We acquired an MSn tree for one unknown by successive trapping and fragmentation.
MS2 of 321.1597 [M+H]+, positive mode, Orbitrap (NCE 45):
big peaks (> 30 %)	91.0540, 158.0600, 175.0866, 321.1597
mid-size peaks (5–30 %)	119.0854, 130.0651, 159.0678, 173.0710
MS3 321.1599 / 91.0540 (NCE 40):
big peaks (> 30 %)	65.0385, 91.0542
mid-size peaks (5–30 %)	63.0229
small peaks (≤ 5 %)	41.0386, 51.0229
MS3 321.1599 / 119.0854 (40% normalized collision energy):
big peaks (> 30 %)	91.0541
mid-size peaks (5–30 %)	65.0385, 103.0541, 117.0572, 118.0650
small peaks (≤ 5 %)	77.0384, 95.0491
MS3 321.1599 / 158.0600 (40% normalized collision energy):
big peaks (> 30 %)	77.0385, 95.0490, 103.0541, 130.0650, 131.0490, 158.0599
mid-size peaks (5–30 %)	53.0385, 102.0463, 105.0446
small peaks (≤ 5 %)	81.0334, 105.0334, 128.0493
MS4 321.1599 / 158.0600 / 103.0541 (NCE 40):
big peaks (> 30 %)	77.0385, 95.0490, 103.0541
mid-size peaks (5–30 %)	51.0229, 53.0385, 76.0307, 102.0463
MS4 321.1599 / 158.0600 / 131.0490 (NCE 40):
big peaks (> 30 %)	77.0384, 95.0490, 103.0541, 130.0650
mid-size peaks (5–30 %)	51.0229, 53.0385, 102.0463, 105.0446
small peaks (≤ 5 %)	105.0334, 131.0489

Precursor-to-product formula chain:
C20H21N2O2+, minus C13H14N2O2 gives C7H7+
C20H21N2O2+, minus C11H10N2O2 gives C9H11+
C20H21N2O2+, minus C10H13NO gives C10H8NO+, minus C2HNO gives C8H7+
C20H21N2O2+, minus C10H13NO gives C10H8NO+, minus CHN gives C9H7O+
formula: C20H20N2O2
smiles: CCC(C(=O)NCc1ccc(-c2ccoc2)nc1)c1ccccc1
